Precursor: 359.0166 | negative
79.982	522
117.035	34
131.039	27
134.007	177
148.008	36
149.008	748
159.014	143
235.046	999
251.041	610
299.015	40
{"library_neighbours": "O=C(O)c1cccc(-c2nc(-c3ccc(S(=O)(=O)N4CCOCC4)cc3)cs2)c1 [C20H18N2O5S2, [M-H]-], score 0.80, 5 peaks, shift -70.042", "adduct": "[M-H]-", "neutral_mass": "360.0238", "candidate_formulas": "C16H12N2O4S2 (+0.1 ppm), C10H7F6N4O2P (+7.8 ppm), C16H13ClN4S2 (-8.7 ppm); 162 CHNOPSFCl formulas within 10 ppm", "formula": "C16H12N2O4S2", "precursor_ion": "C16H11N2O4S2-", "smiles": "n1c(-c2ccc(S(N)(=O)=O)cc2)csc1-c1cccc(C(=O)O)c1", "name": "3-[4-(4-sulfamoylphenyl)-1,3-thiazol-2-yl]benzoic acid", "instrument": "Bruker timsTOF Pro 2", "collision_energy": "60 eV", "ccs": "196.2"}
